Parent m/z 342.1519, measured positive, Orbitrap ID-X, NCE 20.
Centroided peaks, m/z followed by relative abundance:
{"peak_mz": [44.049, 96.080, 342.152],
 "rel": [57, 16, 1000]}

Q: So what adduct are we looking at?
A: [M+H]+
Q: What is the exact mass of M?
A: 341.1449
Q: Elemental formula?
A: C20H23NO2S
Q: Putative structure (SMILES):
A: COc1ccc2c(c1)C(C1CCN(C)CC1)Oc1ccccc1S2
Q: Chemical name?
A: methyl 11-(1-methyl-4-piperidinyl)-11H-dibenzo[b,e][1,4]oxathiepin-2-yl ether
